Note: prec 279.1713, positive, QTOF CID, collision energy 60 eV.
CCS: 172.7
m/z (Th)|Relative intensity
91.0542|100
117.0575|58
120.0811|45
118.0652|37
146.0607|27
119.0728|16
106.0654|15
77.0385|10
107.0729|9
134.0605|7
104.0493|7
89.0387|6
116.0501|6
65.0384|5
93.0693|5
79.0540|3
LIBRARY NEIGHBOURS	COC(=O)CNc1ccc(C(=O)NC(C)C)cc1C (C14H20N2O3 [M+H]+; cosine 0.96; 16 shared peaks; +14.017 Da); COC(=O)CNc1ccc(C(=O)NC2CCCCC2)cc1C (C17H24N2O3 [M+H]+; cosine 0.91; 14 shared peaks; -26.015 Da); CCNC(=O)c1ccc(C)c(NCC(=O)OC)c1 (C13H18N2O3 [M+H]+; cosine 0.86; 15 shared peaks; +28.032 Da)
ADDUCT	[M+H]+
NEUTRAL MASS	278.1630
FORMULA	C15H22N2O3
FRAGMENTS	146.0607 C9H8NO+, 120.0811 C8H10N+, 118.0652 C8H8N+, 117.0575 C8H7N+, 91.0542 C7H7+
GROUPS	ester, amide, methoxy, aniline nitrogen, benzene ring
SMILES	COC(=O)CNc1ccc(C(=O)NCC(C)C)cc1C
NAME	methyl 2-({2-methyl-4-[(2-methylpropyl)carbamoyl]phenyl}amino)acetate
